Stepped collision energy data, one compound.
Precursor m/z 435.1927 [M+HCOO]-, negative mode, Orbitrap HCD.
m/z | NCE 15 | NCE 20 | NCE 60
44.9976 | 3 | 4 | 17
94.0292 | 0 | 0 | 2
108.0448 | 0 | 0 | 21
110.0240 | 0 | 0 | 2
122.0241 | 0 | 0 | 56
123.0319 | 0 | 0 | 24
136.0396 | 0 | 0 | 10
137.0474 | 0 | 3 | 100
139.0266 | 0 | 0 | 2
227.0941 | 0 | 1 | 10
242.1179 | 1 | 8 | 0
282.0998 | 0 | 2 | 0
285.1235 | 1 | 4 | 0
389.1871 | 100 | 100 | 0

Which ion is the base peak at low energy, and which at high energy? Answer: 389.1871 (C24H25N2O3-) and 137.0474 (C7H7NO2-), respectively.
1. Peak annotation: 389.1871 C24H25N2O3-, 137.0474 C7H7NO2-, 136.0396 C7H6NO2-, 123.0319 C6H5NO2-, 122.0241 C6H4NO2-, 108.0448 C6H6NO-
2. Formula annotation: C24H26N2O3
3. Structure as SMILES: c1ccccc1CCNC(=O)Cn1cc(OCc2ccc(C)cc2)c(=O)cc1C
